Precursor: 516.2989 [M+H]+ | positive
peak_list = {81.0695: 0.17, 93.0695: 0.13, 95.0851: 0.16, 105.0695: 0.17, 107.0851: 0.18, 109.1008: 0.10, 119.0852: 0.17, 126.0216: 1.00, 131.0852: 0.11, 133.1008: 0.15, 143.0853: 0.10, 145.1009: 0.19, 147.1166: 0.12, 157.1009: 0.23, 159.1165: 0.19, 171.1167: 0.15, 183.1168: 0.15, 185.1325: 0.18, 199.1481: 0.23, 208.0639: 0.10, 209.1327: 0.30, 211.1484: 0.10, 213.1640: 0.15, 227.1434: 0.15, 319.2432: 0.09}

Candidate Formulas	C26H45NO7S (-0.1 ppm), C29H42ClN3O3 (+0.3 ppm), C18H43FN9O3PS (-2.9 ppm), C22H45NO12 (-5.0 ppm); 73 CHNOPSFCl formulas within 5 ppm
Formula	C26H45NO7S
Class	Lipids and lipid-like molecules / Steroids and steroid derivatives
Np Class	Terpenoids / Steroids / Cholane steroids
Smiles	CC(CCC(=O)NCCS(=O)(=O)O)C1CCC2C3C(O)CC4CC(O)CCC4(C)C3CC(O)C12C
Name	Taurocholic acid
Reported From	Homo sapiens
Instrument	Orbitrap ID-X
Collision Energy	NCE 60
